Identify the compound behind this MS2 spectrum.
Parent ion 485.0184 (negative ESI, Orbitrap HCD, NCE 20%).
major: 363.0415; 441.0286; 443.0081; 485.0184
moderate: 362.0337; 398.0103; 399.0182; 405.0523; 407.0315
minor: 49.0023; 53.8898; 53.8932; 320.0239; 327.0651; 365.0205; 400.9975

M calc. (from [M-H]-): 485.0184 + 1.0073 = 486.0257 Da
At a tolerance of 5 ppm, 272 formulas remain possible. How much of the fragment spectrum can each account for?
C16H13ClFN6O7P +0.2 ppm, 68%
C17H13Cl2FN6O6 -0.2 ppm, 68%
C24H16Cl2O7 -3.4 ppm, 98%
Given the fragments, C24H16Cl2O7 is the most plausible formula (-3.4 ppm; RDBE 16).
Fragment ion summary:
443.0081 C22H13Cl2O6-, loss of ketene (C2H2O)
441.0286 C23H15Cl2O5-, loss of carbon dioxide (CO2)
407.0315 C22H12ClO6-, loss of C2H3ClO
405.0523 C23H14ClO5-, loss of CHClO2
400.9975 C20H11Cl2O5-, loss of C4H4O2
399.0182 C21H13Cl2O4-, loss of C3H2O3
398.0103 C21H12Cl2O4-, loss of C3H3O3
363.0415 C21H12ClO4-, loss of C3H3ClO3
362.0337 C21H11ClO4-, loss of C3H4ClO3
For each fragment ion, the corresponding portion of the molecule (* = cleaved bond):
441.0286 *c1ccccc1C1c2cc(Cl)c(OC(C)=O)cc2Oc2cc(OC(C)=O)c(Cl)cc21
400.9975 *Oc1cc2c(cc1Cl)C(c1ccccc1C(=O)O)c1cc(Cl)c(O*)cc1O2
Best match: CC(=O)Oc1cc2c(cc1Cl)C(c1ccccc1C(=O)O)c1cc(Cl)c(OC(C)=O)cc1O2 [C24H16Cl2O7]
